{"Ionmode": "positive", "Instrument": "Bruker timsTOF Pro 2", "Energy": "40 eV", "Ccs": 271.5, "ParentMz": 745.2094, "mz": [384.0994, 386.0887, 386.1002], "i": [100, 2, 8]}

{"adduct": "[2M+Na]+", "formula": "C17H19N3O4S"}
